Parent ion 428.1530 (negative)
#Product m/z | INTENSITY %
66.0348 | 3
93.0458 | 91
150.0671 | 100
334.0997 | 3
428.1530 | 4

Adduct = [M-H]-
Formula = C24H20FN5O2
Smiles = O=C(Cc1cn(-c2ccccc2)nc1-c1ccc(F)cc1)NCC(=O)Nc1cccnc1
Instrument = Orbitrap ID-X, MSn scans merged into one pseudo-MS2
Collision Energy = stepped or merged NCE 20/30/40/60
